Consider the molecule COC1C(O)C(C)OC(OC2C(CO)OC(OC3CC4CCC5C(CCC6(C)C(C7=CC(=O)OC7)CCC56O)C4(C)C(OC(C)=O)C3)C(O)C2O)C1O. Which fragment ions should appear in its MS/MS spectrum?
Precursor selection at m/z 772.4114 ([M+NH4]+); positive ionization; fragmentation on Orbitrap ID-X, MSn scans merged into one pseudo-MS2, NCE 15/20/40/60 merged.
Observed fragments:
#Peak m/z	intensity
355.2267	100
433.2582	67
373.2372	62
175.1483	37
337.2162	18
105.0698	12
119.0855	11
91.0541	10
133.1012	10
93.0698	8
159.1168	8
143.0702	8
